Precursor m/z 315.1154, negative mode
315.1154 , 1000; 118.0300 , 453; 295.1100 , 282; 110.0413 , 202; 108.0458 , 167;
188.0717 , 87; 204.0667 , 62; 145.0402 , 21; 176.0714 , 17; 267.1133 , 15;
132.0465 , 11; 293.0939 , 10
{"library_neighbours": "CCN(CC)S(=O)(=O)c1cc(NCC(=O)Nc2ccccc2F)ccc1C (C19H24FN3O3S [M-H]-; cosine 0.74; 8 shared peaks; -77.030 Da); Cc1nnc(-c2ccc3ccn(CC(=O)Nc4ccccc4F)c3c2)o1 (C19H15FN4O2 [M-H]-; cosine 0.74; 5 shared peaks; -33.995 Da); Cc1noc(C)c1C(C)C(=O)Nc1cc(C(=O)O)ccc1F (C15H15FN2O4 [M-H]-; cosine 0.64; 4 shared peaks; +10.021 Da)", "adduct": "[M-H]-", "neutral_mass": "316.1223", "candidate_formulas": "C17H17FN2O3 (+1.1 ppm), C12H20F4N2OS (-1.8 ppm), C14H18F2N2O4 (-2.5 ppm), C11H22ClFN2O5 (+8.1 ppm), C13H23ClF2O4 (-8.3 ppm); 52 CHNOPSFCl formulas within 10 ppm", "formula": "C17H17FN2O3", "smiles": "COC(=O)c1ccc(C)c(NCC(=O)Nc2ccccc2F)c1", "instrument": "Bruker timsTOF Pro 2", "collision_energy": "20 eV", "ccs": "178.8"}
